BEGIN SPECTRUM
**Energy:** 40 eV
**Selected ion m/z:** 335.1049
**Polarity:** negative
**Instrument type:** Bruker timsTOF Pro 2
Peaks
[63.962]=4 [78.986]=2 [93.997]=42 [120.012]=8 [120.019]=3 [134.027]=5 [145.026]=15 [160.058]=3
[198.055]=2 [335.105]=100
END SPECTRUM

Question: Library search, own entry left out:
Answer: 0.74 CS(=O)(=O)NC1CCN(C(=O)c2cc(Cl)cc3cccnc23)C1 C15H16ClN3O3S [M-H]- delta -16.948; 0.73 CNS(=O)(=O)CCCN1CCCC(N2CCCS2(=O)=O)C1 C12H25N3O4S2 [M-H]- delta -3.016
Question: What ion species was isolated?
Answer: [M-H]-
Question: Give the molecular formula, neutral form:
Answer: C14H19F3N2O2S
Question: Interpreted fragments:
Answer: 134.027 C4H8NO2S-; 120.012 C3H6NO2S-; 93.997 CH4NO2S-
Question: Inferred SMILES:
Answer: CS(=O)(=O)NC1CCN(Cc2cccc(C(F)(F)F)c2)CC1
